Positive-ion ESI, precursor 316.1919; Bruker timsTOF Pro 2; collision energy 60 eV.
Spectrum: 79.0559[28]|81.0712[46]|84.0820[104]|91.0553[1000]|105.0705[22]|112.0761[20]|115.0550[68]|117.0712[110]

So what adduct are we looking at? [M+H]+. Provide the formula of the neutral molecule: C19H25NO3. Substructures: carboxylic acid; amide; benzene ring; pyrrolidine. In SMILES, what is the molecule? CC1(C(=O)O)CCN(C(=O)C2CCC(c3ccccc3)CC2)C1.
